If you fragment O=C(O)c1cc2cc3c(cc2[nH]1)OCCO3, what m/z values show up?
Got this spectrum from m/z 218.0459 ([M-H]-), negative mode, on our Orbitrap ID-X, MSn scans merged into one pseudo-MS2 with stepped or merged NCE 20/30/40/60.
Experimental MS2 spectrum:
<moz>40.0191 50.0034 63.0238 64.0191 65.9984 90.0348 116.0504 118.0296 144.0452 146.0245 174.0557 218.0455</moz>
<intensity>38 39 65 43 222 213 94 999 194 569 482 101</intensity>
<ion>"" "" "" "" "" "" "C8H6N-" "C7H4NO-" "C9H6NO-" "C8H4NO2-" "C10H8NO2-" "C11H8NO4-"</ion>
